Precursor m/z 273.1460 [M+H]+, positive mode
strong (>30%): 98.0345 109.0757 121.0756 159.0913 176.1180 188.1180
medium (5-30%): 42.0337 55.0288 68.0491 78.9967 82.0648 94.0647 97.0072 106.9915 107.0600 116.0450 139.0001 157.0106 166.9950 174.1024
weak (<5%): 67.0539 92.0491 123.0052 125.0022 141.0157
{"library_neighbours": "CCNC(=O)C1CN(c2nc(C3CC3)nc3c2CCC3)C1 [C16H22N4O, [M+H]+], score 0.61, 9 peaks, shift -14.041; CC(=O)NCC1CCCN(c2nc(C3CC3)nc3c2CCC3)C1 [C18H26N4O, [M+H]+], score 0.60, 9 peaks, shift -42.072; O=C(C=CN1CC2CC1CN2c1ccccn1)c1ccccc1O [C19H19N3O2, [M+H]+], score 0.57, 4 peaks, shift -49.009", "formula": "C13H16N6O", "fragments": "188.1180 C11H14N3+; 176.1180 C10H14N3+; 159.0913 C10H11N2+; 121.0756 C7H9N2+; 98.0345 C3H4N3O+", "smiles": "O=c1[nH]nc(CNc2nc(C3CC3)nc3c2CCC3)[nH]1", "instrument": "Orbitrap ID-X", "collision_energy": "60% (normalized)"}
